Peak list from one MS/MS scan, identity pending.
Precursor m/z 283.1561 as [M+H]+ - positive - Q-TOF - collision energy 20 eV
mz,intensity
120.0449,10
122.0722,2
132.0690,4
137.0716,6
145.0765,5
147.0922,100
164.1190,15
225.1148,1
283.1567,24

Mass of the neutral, [M+H]+ basis: 283.1561 - 1.0073 = 282.1488 Da
With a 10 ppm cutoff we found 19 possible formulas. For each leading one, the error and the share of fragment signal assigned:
C13H19FN4O2 -1.3 ppm, 99%
C8H20ClFN8 +1.7 ppm, 97%
C16H18N4O +2.7 ppm, 100%
C9H15FN10 +8.2 ppm, 89%
C13H22N4OS -9.2 ppm, 99%
Record: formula C16H18N4O; mass accuracy +2.7 ppm; RDBE 10; chosen by fragment support.
Fragment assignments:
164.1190 C9H14N3+, loss of C7H5NO
147.0922 C9H11N2+, loss of C7H8N2O
145.0765 C9H9N2+, loss of C7H10N2O
137.0716 C7H9N2O+, loss of C9H10N2
120.0449 C7H6NO+, loss of C9H13N3
Fragmentation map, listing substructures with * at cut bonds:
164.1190 *NC(c1nccc(C)n1)C1CC1
147.0922 *C(c1nccc(C)n1)C1CC1
145.0765 *C(c1nccc(C)n1)C1CC1
137.0716 *NC(=O)Cc1cccnc1
Answer: C16H18N4O, Cc1ccnc(C(NC(=O)Cc2cccnc2)C2CC2)n1
